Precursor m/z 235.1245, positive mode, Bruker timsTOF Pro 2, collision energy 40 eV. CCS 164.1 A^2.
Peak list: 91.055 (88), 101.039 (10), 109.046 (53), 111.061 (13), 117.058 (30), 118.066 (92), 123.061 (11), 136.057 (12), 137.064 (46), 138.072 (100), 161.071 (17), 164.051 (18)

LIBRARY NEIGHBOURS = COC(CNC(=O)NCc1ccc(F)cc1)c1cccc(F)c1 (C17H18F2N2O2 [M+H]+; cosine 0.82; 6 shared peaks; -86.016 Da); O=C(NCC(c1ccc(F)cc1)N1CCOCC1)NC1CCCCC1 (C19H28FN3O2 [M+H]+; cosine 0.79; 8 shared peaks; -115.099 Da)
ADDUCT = [M+H-CH3OH]+
NEUTRAL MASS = 266.1431
FORMULA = C14H19FN2O2
SMILES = COCc1cc(CNC(=O)NCC2CC2)ccc1F
